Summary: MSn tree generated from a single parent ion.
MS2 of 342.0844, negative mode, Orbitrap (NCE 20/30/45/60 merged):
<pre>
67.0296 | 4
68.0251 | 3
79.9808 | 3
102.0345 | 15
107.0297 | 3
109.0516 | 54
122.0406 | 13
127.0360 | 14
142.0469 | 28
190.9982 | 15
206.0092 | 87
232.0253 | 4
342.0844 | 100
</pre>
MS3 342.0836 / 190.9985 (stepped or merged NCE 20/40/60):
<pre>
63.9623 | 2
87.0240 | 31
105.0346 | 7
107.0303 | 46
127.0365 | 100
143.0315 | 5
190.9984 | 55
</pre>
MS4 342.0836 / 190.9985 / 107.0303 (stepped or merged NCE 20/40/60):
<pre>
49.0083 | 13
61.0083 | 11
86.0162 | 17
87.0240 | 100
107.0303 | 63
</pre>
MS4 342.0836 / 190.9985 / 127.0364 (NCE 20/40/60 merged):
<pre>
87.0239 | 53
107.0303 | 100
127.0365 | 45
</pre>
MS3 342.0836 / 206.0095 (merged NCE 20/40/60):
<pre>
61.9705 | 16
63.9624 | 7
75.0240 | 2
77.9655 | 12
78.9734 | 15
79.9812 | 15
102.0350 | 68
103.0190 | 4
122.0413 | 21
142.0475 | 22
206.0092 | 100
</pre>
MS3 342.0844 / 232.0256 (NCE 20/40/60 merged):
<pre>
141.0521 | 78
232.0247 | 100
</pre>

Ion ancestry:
C13H14F2N5O2S-, minus C6H9N5 gives C7H5F2O2S-, minus FHO2S gives C7H4F-
C13H14F2N5O2S-, minus C6H9N5 gives C7H5F2O2S-, minus O2S gives C7H5F2-
C13H14F2N5O2S-, minus C6H8N4 gives C7H6F2NO2S-
C13H14F2N5O2S-, minus C4H6N4 gives C9H8F2NO2S-
Question: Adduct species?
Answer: [M-H]-
Question: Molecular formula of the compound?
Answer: C13H15F2N5O2S
Question: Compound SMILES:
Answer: O=S(=O)(c1cccc(C(F)F)c1)N1CCN(c2ncn[nH]2)CC1
